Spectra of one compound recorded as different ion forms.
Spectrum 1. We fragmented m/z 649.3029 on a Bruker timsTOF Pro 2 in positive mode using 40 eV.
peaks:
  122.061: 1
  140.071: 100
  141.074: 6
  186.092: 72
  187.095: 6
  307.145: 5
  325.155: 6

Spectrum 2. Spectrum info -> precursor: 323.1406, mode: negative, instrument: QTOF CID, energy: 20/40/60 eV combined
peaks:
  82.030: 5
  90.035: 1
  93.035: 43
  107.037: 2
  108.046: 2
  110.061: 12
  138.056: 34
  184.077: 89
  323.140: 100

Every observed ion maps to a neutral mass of 324.1478 from 649.3029 as [2M+H]+; 324.1479 from 323.1406 as [M-H]-.
Q: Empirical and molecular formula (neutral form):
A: C19H20N2O3
Q: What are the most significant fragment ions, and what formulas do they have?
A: from the [2M+H]+ precursor, 325.155 C19H21N2O3+, 307.145 C19H19N2O2+, 186.092 C12H12NO+, 140.071 C7H10NO2+
Q: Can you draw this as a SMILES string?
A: c1(NC(=O)CCC2CCC(=O)N2)cccc(Oc2ccccc2)c1
